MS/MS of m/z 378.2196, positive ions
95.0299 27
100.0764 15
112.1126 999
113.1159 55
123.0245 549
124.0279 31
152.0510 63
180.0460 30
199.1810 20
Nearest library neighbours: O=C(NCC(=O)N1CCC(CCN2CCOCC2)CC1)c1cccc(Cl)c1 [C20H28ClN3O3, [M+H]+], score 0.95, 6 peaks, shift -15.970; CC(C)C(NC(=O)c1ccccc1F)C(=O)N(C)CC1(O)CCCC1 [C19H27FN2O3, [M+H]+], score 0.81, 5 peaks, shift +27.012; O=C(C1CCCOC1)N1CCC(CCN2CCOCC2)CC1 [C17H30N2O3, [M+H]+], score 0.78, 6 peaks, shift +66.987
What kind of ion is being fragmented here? [M+H]+
Molecular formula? C20H28FN3O3
Assign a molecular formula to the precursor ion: C20H29FN3O3+
Exercise: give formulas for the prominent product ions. 152.0510 C8H7FNO+; 123.0245 C7H4FO+; 112.1126 C7H14N+
Compound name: 4-fluoro-N-(2-{4-[2-(morpholin-4-yl)ethyl]piperidin-1-yl}-2-oxoethyl)benzamide
Annotated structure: c1(F)ccc(C(=O)NCC(=O)N2CCC(CCN3CCOCC3)CC2)cc1
Which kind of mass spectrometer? Bruker timsTOF Pro 2
Which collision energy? 40 eV
CCS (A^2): 184.3
